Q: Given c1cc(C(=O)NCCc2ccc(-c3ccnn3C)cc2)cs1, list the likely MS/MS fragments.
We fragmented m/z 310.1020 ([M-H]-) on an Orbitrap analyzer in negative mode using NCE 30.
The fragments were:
strong (>30%): 171.0919
medium (5-30%): 82.9954 [C4H3S-] 126.0012 [C5H4NOS-]
